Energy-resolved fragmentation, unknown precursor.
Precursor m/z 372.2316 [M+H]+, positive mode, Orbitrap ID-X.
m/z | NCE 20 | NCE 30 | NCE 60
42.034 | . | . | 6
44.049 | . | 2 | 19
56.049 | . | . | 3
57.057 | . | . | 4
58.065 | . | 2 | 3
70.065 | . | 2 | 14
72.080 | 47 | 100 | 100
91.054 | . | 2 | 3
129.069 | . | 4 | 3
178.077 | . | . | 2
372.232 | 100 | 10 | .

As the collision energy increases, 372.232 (C26H30NO+) gives way to 72.080 (C4H10N+) as the dominant ion.
1. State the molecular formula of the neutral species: C26H29NO
2. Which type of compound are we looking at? Phenylpropanoids and polyketides / Stilbenes
3. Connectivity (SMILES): CCC(=C(c1ccccc1)c1ccc(OCCN(C)C)cc1)c1ccccc1
4. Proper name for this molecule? tamoxifen
